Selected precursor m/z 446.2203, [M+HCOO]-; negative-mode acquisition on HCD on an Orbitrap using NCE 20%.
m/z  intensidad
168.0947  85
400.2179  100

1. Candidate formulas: C21H28FN5O2 (-1.5 ppm), C22H32N3O2P (-2.8 ppm), C18H29F2N5O3 (-4.4 ppm), C23H31NO5 (+4.7 ppm); 31 CHNOPSFCl formulas within 5 ppm
2. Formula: C21H28FN5O2
3. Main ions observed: 168.0947 C8H11FN3-
4. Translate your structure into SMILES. COc1cccc(NC(=O)N2CCCC(N(C)c3ncnc(C(C)C)c3F)C2)c1
